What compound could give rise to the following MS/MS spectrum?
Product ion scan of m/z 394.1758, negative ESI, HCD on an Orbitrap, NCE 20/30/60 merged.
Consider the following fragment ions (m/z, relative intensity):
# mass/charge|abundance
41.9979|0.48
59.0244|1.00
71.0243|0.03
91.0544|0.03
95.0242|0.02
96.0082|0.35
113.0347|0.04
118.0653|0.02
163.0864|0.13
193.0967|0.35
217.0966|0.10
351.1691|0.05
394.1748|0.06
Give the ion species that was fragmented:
[M-H]-
Which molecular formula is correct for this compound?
C22H25N3O4
Structure, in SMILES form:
O=C(CC1NC(=O)N(CCc2ccccc2)C1=O)NC(CO)Cc1ccccc1
